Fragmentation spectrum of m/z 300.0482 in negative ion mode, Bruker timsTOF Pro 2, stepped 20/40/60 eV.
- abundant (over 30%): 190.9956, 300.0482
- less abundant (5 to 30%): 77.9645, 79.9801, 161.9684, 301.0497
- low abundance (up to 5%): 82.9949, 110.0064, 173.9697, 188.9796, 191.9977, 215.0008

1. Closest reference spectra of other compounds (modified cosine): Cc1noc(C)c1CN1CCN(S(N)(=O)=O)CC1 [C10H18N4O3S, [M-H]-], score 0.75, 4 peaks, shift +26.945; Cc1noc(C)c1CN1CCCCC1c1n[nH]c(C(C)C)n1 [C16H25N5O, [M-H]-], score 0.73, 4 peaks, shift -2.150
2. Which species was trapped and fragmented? [M-H]-
3. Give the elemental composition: C11H15N3O3S2
4. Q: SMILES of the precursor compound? Cc1noc(C)c1CNCc1ccsc1S(N)(=O)=O
